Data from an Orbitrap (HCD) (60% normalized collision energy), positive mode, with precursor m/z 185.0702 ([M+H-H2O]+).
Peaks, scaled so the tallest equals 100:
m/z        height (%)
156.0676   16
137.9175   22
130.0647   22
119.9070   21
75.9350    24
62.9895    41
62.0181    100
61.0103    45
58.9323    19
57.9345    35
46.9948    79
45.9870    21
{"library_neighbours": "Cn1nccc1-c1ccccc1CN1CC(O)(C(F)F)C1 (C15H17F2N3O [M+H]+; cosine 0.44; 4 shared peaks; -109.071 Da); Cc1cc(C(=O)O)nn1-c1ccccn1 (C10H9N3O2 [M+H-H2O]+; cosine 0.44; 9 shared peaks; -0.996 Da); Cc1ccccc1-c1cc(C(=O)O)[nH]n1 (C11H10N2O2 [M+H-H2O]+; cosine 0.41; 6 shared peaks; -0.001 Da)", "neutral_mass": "202.0742", "candidate_formulas": "C6H11ClN6 (+0.6 ppm), C8H14ClF3 (-0.6 ppm), C6H10F4N2O (+2.8 ppm), C11H10N2O2 (-3.7 ppm)", "formula": "C11H10N2O2", "groups": "carboxylic acid; pyridine", "smiles": "O=C(O)c1cccn1Cc1ccncc1", "name": "1-(pyridin-4-ylmethyl)-1H-pyrrole-2-carboxylic acid"}
